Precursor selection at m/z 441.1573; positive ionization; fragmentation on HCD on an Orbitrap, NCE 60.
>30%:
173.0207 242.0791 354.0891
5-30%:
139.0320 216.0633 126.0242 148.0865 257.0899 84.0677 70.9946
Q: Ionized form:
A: [M+H]+
Q: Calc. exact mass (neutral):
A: 440.1494
Q: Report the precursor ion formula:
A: C20H24F3N4O2S+
Q: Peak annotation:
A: 354.0891 C16H15F3N3OS+; 242.0791 C12H11F3NO+; 216.0633 C10H9F3NO+; 173.0207 C8H4F3O+; 139.0320 C6H7N2S+
Q: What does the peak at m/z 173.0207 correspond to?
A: C8H4F3O+
Q: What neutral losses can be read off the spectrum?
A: C4H9NO (morpholine) to 354.0891
Q: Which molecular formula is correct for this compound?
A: C20H23F3N4O2S
Q: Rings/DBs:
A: 10
Q: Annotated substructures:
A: amide; tertiary amine; aniline nitrogen; benzene ring; piperazine; morpholine; thiazole
Q: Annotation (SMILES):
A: FC(F)(F)c1cccc(C(=O)N2CCN(c3nc(CN4CCOCC4)cs3)CC2)c1
Q: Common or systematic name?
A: 4-[(2-{4-[3-(TRIFLUOROMETHYL)BENZOYL]PIPERAZIN-1-YL}-1,3-THIAZOL-4-YL)METHYL]MORPHOLINE
